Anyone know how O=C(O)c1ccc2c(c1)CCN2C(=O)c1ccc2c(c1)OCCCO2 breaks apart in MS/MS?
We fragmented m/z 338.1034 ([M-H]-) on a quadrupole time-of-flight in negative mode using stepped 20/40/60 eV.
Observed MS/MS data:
```
92.027 | 0.02
107.014 | 0.06
116.051 | 0.05
118.065 | 0.03
120.023 | 0.03
238.087 | 0.04
253.075 | 0.41
264.104 | 0.04
266.083 | 0.20
294.114 | 0.38
338.104 | 1.00
```
